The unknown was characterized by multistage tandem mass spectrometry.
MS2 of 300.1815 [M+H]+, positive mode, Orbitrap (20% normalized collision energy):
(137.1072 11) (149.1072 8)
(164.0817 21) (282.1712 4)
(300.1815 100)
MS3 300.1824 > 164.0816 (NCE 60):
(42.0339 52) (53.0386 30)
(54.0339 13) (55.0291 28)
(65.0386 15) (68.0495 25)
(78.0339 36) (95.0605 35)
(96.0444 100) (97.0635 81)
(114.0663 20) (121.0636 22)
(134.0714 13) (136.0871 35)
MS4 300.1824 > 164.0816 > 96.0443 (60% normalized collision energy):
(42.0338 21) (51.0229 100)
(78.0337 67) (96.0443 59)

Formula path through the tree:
C16H22N5O+ -(C8H12N2)-> C8H10N3O+ -(C3H4N2)-> C5H6NO+
1. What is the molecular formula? C16H21N5O
2. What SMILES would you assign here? n12nc(C)nc1CCC(C(=O)Nc1ccccc1N(C)C)C2
